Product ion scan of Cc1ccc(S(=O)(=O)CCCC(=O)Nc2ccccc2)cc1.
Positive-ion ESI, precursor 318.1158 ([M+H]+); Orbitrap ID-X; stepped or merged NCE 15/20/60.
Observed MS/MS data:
Strong (> 30 %) at m/z 109.0647 155.0160 [C7H7O2S+] 197.0628 [C10H13O2S+] 225.0579 [C11H13O3S+] 243.0684.
Medium (5–30 %) at m/z 91.0542 [C7H7+] 120.0443 [C7H6NO+] 139.0212 [C7H7OS+] 318.1151 [C17H20NO3S+].
Weak (≤ 5 %) at m/z 65.0386 69.0334 [C4H5O+] 92.0494 [C6H6N+] 94.0649 [C6H8N+] 95.0490 162.0912 [C10H12NO+].
